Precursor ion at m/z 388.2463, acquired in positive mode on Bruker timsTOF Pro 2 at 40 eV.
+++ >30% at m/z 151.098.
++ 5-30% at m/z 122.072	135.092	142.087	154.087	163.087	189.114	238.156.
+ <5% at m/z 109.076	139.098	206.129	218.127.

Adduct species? [M+H]+
What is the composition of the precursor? C19H30N7O2+
Can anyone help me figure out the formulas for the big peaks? 238.156 C12H20N3O2+; 151.098 C7H11N4+; 135.092 C8H11N2+
Top-ranked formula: C19H29N7O2
Substructures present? lactam, methoxy, pyrazole, pyrimidine
Annotated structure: COCCN1C(=O)CC(CNc2ccnc(N(C)C)n2)C1c1cnn(C)c1C
